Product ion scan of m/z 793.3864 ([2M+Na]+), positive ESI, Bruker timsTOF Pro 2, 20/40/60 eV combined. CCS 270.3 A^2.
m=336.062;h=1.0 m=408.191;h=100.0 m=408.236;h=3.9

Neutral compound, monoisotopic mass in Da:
385.2002
Molecular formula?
C21H27N3O4
Parent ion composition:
C42H54N6NaO8+
Calc. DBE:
10
